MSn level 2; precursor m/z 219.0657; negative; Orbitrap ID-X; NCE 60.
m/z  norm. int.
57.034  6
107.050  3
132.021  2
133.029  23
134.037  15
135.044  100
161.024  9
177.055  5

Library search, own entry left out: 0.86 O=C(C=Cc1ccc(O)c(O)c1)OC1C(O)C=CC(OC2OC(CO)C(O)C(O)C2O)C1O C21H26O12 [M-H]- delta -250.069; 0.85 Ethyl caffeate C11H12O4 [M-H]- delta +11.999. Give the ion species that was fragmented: [M-H]-. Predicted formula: C12H12O4. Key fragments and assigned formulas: 177.055 C10H9O3-, 135.044 C8H7O2-, 134.037 C8H6O2-, 133.029 C8H5O2-, 107.050 C7H7O-, 57.034 C3H5O-. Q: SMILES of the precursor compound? CC(=O)C=C(O)C=Cc1ccc(O)c(O)c1. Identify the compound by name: hispolon. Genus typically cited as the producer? Phellinus.
